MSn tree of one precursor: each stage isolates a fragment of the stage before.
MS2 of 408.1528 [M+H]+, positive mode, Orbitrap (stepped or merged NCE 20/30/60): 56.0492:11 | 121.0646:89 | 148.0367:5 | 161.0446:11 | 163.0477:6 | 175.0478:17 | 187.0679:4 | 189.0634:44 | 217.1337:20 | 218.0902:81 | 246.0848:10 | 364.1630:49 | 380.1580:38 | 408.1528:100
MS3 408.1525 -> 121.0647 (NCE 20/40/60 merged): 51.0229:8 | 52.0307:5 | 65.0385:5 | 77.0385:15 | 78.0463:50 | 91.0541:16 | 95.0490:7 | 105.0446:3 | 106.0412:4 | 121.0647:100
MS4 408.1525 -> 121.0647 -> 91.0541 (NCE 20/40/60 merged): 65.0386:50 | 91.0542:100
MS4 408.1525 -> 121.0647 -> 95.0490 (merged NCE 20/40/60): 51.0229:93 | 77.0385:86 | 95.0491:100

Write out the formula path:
C20H21F3N3O3+ -(C12H12F3N3O2)-> C8H9O+ -(CH2O)-> C7H7+
C20H21F3N3O3+ -(C12H12F3N3O2)-> C8H9O+ -(C2H2)-> C6H7O+
Question: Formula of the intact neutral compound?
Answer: C20H20F3N3O3
Question: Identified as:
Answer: 4-[3-(4-Methoxyphenyl)propanoyl]-1-[2-(trifluoromethyl)pyridin-4-yl]piperazin-2-one
Question: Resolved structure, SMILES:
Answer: COc1ccc(CCC(=O)N2CCN(c3ccnc(C(F)(F)F)c3)C(=O)C2)cc1
